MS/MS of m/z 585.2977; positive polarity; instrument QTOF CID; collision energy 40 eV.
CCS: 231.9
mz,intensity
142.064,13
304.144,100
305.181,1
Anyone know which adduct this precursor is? [2M+Na]+
Formula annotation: C14H20FN3O2
Product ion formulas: 142.064 C5H10FNNaO+
Name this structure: 4-fluoro-2-(hydroxymethyl)-N-[2-(pyridin-2-yl)propyl]pyrrolidine-1-carboxamide
Annotated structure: CC(CNC(=O)N1CC(F)CC1CO)c1ccccn1
